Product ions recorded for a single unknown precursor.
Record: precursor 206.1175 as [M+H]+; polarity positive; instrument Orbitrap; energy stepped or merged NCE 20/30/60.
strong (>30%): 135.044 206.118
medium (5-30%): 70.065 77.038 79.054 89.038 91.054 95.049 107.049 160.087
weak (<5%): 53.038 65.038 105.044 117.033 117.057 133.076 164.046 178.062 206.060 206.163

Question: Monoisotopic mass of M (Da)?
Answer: 205.1103
Question: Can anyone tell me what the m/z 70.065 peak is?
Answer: C4H8N+
Question: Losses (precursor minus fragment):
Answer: C4H9N (pyrrolidine) to 135.044
Question: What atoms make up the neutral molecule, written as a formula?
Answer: C12H15NO2
Question: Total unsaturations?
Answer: 6
Question: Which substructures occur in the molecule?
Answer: carboxylic acid; tertiary amine; benzene ring; pyrrolidine
Question: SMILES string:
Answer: O=C(O)c1cccc(CN2CCCC2)c1
Question: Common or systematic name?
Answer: 3-(pyrrolidin-1-ylmethyl)benzoic acid
